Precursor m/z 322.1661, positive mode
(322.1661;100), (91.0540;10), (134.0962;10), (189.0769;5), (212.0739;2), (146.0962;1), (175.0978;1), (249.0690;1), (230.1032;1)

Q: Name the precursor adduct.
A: [M+H]+
Q: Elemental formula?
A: C18H19N5O
Q: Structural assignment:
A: c1(CN2CCN(c3nc4cccnc4n3C)CC2=O)ccccc1
Q: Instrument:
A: Orbitrap ID-X
Q: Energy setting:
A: 20% (normalized)
